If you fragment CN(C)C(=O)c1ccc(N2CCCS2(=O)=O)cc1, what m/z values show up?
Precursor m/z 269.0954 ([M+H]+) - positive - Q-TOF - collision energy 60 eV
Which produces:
72.045 : 29 "C3H6NO+"; 77.039 : 77 "C6H5+"; 78.034 : 62; 102.034 : 4 "C7H4N+"; 103.055 : 4 "C8H7+"; 104.050 : 88 "C7H6N+"; 117.058 : 16 "C8H7N+"; 130.065 : 5 "C9H8N+"; 131.072 : 4; 132.045 : 100 "C8H6NO+"
CCS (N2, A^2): 162.1
